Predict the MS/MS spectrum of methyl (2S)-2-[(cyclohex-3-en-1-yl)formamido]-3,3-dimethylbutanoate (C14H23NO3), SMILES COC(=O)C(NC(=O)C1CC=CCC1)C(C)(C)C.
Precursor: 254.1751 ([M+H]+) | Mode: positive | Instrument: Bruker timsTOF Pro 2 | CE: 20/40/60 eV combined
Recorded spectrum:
254.176 21
194.155 36
146.118 24
86.097 86
81.070 100
79.054 35
77.038 8
CCS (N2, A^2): 157.9
